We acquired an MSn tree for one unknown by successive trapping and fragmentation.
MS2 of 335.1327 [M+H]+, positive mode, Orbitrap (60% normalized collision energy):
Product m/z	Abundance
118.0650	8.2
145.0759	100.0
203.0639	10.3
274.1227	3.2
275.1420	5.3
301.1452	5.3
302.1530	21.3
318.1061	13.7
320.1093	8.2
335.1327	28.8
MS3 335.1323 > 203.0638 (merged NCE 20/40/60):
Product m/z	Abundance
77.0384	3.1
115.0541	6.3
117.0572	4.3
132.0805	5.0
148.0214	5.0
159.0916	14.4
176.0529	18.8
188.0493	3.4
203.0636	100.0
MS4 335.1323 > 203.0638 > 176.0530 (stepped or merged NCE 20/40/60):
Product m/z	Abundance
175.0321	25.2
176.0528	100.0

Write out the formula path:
C19H19N4S+ -(C8H8N2)-> C11H11N2S+ -(CHN)-> C10H10NS+
Q: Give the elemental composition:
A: C19H18N4S
Q: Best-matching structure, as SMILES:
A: Cc1ccc2nc(CSc3nc4c(cc3C#N)CCCC4)[nH]c2c1
